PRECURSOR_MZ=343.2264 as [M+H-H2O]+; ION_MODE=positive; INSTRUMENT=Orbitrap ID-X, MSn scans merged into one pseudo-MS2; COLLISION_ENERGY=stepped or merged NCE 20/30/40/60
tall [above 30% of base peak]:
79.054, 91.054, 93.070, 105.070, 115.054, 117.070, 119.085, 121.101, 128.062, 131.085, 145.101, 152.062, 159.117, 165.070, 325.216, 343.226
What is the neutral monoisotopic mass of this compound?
360.2301
Calculated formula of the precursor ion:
C22H31O3+
Fragment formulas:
159.117 C12H15+; 145.101 C11H13+; 128.062 C10H8+; 105.070 C8H9+; 91.054 C7H7+
What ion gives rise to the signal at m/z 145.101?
C11H13+
Loss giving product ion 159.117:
C10H16O3
Which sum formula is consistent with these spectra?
C22H32O4
How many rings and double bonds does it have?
7
Compound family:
Eicosanoids
Annotated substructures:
carboxylic acid; alcohol; alkyne
Can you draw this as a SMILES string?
C(C#CC)C(C)C(O)C=CC1C(O)CC2CC(=CCCCC(=O)O)CC21
What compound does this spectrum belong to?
Iloprost
